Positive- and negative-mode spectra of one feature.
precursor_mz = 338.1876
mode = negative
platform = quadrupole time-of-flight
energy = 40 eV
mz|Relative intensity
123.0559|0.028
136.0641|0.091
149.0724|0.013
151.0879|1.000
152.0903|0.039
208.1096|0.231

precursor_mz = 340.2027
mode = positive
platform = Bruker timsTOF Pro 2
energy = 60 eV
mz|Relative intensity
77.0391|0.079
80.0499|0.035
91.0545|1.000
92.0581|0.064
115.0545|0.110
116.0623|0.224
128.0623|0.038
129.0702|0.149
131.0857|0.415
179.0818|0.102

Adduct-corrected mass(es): 339.1949 from 338.1876 as [M-H]-, 339.1954 from 340.2027 as [M+H]+.
FORMULA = C20H25N3O2
FRAGMENTS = from the [M-H]- precursor, 208.1096 C10H14N3O2-, 151.0879 C8H11N2O-, 136.0641 C7H8N2O-
SMILES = C1CC(N(C)C(=O)c2c(CC)c(CC)n[nH]c2=O)Cc2ccccc21
NAME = 5,6-diethyl-N-methyl-3-oxo-N-(1,2,3,4-tetrahydronaphthalen-2-yl)-2,3-dihydropyridazine-4-carboxamide
